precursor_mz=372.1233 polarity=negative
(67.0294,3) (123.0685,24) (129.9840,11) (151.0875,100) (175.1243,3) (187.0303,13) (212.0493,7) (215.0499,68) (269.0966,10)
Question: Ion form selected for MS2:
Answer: [M-H]-
Question: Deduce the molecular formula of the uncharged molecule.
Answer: C15H23N3O6S
Question: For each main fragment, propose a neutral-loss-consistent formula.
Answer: 269.0966 C12H17N2O3S-; 215.0499 C8H11N2O3S-; 151.0875 C8H11N2O-; 129.9840 C3H2N2O2S-; 123.0685 C7H9NO-
Question: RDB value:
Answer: 6
Question: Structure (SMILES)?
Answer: COCC1(C(=O)O)CCCN1S(=O)(=O)c1cnn(C2CCOCC2)c1
Question: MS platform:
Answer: Bruker timsTOF Pro 2
Question: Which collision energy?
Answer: 40 eV
Question: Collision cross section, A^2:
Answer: 181.9
